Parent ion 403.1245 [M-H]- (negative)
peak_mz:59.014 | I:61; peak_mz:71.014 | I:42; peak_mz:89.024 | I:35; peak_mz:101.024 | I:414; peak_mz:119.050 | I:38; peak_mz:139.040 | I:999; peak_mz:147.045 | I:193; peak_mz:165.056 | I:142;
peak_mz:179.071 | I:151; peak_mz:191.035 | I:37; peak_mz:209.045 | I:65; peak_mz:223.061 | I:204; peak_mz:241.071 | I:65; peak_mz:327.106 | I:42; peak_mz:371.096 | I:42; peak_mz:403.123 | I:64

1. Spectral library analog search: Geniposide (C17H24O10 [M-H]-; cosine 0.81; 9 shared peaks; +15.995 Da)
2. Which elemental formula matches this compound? C17H24O11
3. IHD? 6
4. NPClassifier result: Terpenoids / Monoterpenoids
5. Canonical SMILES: COC(=O)C1=COC(OC2OC(CO)C(O)C(O)C2O)C2C(C(=O)O)CCC12
6. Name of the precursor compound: 11-Methylforsythide
7. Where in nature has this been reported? Forsythia europaea
8. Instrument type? Orbitrap ID-X
9. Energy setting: NCE 30
